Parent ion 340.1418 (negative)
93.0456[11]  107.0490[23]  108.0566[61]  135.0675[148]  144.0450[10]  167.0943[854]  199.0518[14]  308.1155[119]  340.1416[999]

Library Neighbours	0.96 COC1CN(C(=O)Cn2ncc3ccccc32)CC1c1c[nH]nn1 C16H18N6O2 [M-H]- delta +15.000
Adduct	[M-H]-
Neutral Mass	341.1488
Formula	C17H19N5O3
Groups	amide, lactam, methoxy, benzene ring, pyrrolidine
Smiles	COC1CN(C(=O)CN2Cc3ccccc3C2=O)CC1c1c[nH]nn1
Name	2-{2-[(3S,4S)-3-methoxy-4-(1H-1,2,3-triazol-4-yl)pyrrolidin-1-yl]-2-oxoethyl}-2,3-dihydro-1H-isoindol-1-one
Instrument	Bruker timsTOF Pro 2
Collision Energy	20/40/60 eV combined
Ccs	178.9
